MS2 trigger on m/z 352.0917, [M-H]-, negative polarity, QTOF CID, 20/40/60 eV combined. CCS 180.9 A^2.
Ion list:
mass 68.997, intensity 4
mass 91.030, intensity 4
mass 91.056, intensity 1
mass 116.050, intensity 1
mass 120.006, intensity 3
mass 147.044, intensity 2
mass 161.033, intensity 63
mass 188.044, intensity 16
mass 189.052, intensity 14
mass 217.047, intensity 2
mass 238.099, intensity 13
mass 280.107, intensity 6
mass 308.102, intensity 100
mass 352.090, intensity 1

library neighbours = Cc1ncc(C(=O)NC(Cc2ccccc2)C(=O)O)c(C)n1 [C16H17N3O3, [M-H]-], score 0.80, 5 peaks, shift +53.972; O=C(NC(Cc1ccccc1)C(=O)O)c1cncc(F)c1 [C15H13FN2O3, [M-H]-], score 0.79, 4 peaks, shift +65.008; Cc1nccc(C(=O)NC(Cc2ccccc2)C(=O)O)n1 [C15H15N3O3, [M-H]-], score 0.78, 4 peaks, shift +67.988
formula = C16H14F3N3O3
smiles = Cc1cc(C(=O)NC(Cc2ccccc2)C(=O)O)nc(C(F)(F)F)n1
